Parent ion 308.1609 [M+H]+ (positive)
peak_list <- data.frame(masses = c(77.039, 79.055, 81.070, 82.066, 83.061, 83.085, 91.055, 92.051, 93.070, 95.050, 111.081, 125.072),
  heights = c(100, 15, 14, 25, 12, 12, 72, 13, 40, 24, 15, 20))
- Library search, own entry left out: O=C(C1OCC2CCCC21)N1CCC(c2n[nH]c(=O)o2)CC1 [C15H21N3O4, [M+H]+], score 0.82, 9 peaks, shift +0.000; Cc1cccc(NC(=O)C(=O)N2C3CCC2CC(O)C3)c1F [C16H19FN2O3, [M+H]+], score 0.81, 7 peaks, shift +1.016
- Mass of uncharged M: 307.1532
- Formulas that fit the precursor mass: C15H21N3O4 (+1.4 ppm), C16H17N7 (-3.0 ppm), C10H22ClN7O2 (+4.1 ppm), C9H22N7O3P (+4.7 ppm), C13H20F3N3O2 (+9.3 ppm); 21 CHNOPSFCl formulas within 10 ppm
- what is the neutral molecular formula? C15H21N3O4
- Molecular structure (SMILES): CC1(C(=O)N2CCC(c3n[nH]c(=O)o3)CC2)CC2CCC1O2
- Instrument: Bruker timsTOF Pro 2
- Collision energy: 60 eV
- CCS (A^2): 172.9
